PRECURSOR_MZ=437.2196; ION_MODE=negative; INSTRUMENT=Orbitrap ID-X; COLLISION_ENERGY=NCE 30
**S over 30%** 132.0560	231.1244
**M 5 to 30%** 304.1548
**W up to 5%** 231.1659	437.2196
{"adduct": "[M-H]-", "formula": "C24H30N4O4", "fragments": "304.1548 C17H22NO4-, 231.1244 C12H15N4O-, 132.0560 C7H6N3-", "rdbe": "12", "smiles": "CCCC(NC(=O)Cc1ccc(OCC)c(OCC)c1)C(=O)Nc1nc2ccccc2[nH]1", "name": "N-(1H-1,3-BENZODIAZOL-2-YL)-2-[2-(3,4-DIETHOXYPHENYL)ACETAMIDO]PENTANAMIDE"}
